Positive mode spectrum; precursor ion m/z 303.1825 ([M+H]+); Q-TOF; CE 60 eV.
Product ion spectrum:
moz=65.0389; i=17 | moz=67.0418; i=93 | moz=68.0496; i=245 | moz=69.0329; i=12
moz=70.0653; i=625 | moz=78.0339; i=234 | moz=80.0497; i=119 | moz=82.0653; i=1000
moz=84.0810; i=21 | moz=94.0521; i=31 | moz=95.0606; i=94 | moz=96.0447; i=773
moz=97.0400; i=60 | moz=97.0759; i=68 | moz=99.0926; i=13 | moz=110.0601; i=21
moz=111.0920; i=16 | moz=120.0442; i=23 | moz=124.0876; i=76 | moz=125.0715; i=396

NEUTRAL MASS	302.1743
PRECURSOR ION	C16H23N4O2+
FRAGMENTS	96.0447 C5H6NO+; 82.0653 C5H8N+; 70.0653 C4H8N+
DIAGNOSTIC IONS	70.0653 = pyrrolinium (proline/pyrrolidine immonium)
FORMULA	C16H22N4O2
RDBE	8
GROUPS	tertiary amine; pyridine; pyrrolidine
SMILES	CC(C)Cc1noc(CN2CCC(Oc3ccncc3)C2)n1
NAME	4-[(1-{[3-(2-methylpropyl)-1,2,4-oxadiazol-5-yl]methyl}pyrrolidin-3-yl)oxy]pyridine
